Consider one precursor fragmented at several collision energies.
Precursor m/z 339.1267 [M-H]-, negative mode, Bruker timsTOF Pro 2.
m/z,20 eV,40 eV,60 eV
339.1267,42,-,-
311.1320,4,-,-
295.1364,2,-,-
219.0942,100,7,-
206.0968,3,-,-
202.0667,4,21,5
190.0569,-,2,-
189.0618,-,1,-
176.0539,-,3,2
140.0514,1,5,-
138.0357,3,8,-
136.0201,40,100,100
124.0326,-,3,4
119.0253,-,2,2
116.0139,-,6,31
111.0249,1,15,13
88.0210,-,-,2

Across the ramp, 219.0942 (C12H12FN2O-) is the base peak at the low end and 136.0201 (C7H3FNO-) at the high end.
Which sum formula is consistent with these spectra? C18H17FN4O2. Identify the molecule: 1-[4-(6-fluoro-1,2-benzoxazol-3-yl)piperidin-1-yl]-2-(pyrimidin-5-yl)ethan-1-one. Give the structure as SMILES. O=C(Cc1cncnc1)N1CCC(c2noc3cc(F)ccc23)CC1.
